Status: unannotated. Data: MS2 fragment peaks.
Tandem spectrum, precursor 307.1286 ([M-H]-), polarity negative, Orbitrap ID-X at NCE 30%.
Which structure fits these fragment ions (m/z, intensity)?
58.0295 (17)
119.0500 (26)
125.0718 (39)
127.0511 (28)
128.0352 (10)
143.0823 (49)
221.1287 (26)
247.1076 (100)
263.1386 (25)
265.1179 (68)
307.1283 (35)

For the [M-H]- case the neutral comes to 307.1286 + 1.0073 = 308.1359 Da.
Mass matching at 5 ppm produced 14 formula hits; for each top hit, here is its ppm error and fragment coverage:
C9H21N6O4P -1.0 ppm, 100%
C13H22F2N2O2S -3.7 ppm, 100%
C11H16N8O3 +4.3 ppm, 94%
C15H20N2O5 -4.4 ppm, 100%
Parsimony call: C15H20N2O5 (-4.4 ppm, RDBE 7) beats C9H21N6O4P, which covers the fragments equally but needs more heteroatom kinds.
Explaining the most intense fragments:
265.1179 C13H17N2O4-, loss of ketene (C2H2O)
247.1076 C13H15N2O3-, loss of acetic acid (C2H4O2)
143.0823 C6H11N2O2-, loss of C9H8O3
127.0511 C5H7N2O2-, loss of C10H12O3
125.0718 C6H9N2O-, loss of C9H10O4
This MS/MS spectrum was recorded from CC(=O)NC(CCC(=O)O)C(=O)NCCc1ccc(O)cc1, which has the formula C15H20N2O5.
